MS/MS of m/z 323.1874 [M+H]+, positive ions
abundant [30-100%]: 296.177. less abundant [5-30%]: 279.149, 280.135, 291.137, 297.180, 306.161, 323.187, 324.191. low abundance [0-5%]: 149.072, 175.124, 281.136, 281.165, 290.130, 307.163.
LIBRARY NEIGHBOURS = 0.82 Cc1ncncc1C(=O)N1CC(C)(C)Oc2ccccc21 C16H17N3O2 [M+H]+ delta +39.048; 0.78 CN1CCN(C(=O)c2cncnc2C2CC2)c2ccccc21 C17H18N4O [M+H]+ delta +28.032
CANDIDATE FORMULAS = C19H22N4O (+2.4 ppm), C11H23F5N4O (+2.9 ppm), C18H26O5 (+6.5 ppm), C16H26N4OS (-8.1 ppm), C13H27ClN4O3 (+9.2 ppm); 25 CHNOPSFCl formulas within 10 ppm
FORMULA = C19H22N4O
FRAGMENTS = 306.161 C19H20N3O+, 291.137 C18H17N3O+, 290.130 C18H16N3O+, 280.135 C16H16N4O+, 175.124 C11H15N2+, 149.072 C8H9N2O+
SMILES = CC(C)c1ncncc1C(=O)N1CCN(C2CC2)c2ccccc21
INSTRUMENT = Bruker timsTOF Pro 2
COLLISION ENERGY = 20 eV
CCS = 177.2
